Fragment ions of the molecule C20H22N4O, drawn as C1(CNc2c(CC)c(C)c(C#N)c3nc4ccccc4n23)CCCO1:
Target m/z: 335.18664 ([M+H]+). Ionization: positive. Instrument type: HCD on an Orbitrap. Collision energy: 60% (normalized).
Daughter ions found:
m/z:
41.03845 43.01772 55.05403 57.06966 67.05393 85.06446 105.06958 222.09062 223.09843 224.11874 235.09847 236.10656 249.11405 250.12199 251.12981 335.18819
intensity:
0.10 1.00 0.14 0.26 0.52 0.23 0.11 0.13 0.11 0.17 0.44 0.06 0.43 0.07 0.31 0.09
ann:
[C3H5+] [C2H3O+] [C4H7+] [C4H9+] [C5H7+] [C5H9O+] - - [C13H11N4+] [C14H14N3+] [C14H11N4+] - [C15H13N4+] - [C15H15N4+] [C20H23N4O+]
